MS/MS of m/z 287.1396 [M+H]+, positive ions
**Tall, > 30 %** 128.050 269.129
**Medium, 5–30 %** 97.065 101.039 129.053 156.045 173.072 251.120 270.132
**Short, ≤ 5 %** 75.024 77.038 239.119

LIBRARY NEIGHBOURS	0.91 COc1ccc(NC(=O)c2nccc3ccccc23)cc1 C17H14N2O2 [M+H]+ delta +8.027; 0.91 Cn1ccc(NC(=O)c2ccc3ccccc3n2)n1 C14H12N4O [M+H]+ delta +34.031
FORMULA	C16H18N2O3
GROUPS	amide, alcohol, benzene ring, pyridine
SMILES	O=C(NCC1(O)CCOCC1)c1nccc2ccccc12
INSTRUMENT	Bruker timsTOF Pro 2
COLLISION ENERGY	stepped 20/40/60 eV
CCS	166.8
